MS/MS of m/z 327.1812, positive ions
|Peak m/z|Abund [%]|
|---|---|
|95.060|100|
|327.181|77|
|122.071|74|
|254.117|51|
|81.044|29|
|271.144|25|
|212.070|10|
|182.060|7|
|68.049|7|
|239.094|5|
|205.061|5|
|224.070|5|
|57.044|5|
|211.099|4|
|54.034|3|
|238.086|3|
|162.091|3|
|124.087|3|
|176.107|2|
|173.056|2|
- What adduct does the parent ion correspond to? [M+H]+
- Formulas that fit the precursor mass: C10H26N6O4S (+0.9 ppm), C18H22N4O2 (-1.1 ppm), C9H24FN8O2P (-1.4 ppm); 17 CHNOPSFCl formulas within 5 ppm
- Molecular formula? C18H22N4O2
- Formula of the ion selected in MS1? C18H23N4O2+
- Which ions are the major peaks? 122.071 C6H8N3+, 95.060 C5H7N2+, 68.049 C4H6N+
- Deduced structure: CNc1nc(C)cc(C(=O)N2CCCCc3c(OC)cccc32)n1
- MS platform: Orbitrap ID-X
- CE: stepped or merged NCE 20/45/60
